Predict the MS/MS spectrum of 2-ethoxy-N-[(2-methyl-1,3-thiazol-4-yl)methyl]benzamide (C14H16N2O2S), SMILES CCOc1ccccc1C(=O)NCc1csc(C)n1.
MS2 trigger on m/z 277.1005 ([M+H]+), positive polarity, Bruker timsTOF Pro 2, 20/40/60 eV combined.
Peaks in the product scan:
77.039:5[C6H5+] 91.055:4[C7H7+] 93.034:13[C6H5O+] 93.071:5[C7H9+] 103.055:8[C8H7+] 112.022:5[C5H6NS+] 121.030:58[C7H5O2+] 121.066:39[C8H9O+] 131.050:14[C9H7O+] 149.061:100[C9H9O2+] 277.101:14[C14H17N2O2S+]
Ion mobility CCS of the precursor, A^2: 162.7
